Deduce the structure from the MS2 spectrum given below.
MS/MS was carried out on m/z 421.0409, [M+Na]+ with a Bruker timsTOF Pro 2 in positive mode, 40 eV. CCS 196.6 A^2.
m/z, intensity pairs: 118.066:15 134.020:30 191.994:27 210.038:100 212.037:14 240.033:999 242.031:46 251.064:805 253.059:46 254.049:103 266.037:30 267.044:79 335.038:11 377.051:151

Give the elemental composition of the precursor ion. C18H14N4NaO3S2+
Deduce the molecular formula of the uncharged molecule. C18H14N4O3S2
In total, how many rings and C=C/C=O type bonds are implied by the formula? 14
Which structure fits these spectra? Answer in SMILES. CC(=O)N(c1ccccc1)c1nc(Cn2nc(-c3cccs3)oc2=O)cs1
